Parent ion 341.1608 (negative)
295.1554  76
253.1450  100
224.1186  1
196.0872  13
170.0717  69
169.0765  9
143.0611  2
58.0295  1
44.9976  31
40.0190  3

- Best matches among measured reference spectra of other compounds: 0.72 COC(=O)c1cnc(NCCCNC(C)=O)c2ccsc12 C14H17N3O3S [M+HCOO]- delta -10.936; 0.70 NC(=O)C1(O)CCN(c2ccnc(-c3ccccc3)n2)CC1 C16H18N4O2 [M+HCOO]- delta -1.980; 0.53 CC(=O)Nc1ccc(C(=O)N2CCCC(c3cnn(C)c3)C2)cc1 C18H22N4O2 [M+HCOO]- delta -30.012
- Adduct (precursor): [M+HCOO]-
- What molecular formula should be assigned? C17H20N4O
- Deduce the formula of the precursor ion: C18H21N4O3-
- Which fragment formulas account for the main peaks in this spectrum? 295.1554 C17H19N4O-; 253.1450 C15H17N4-; 170.0717 C10H8N3-
- Functional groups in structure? amide; benzene ring; piperidine; pyrimidine
- Candidate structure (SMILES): CC(=O)N1CCC(Nc2cc(-c3ccccc3)ncn2)CC1
- Instrument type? Orbitrap ID-X, MSn scans merged into one pseudo-MS2
- Energy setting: merged NCE 15/20/40/60
